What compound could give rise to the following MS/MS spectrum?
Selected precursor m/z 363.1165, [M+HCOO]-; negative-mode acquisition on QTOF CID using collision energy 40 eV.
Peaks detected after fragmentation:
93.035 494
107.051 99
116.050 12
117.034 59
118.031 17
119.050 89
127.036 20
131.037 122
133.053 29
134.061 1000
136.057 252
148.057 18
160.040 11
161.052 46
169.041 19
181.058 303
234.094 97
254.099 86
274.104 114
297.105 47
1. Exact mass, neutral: 318.1180
2. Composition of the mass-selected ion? C18H17F2N2O4-
3. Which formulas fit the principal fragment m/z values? 181.058 C9H7F2N2-, 136.057 C8H7FN-, 134.061 C8H8NO-, 131.037 C8H5NO-, 93.035 C6H5O-
4. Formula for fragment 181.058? C9H7F2N2-
5. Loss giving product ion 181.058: C9H10O4
6. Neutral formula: C17H16F2N2O2
7. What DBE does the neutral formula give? 10
8. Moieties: urea; benzene ring
9. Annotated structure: O=C(NCc1ccc(C(F)F)cc1)NC1COc2ccccc21
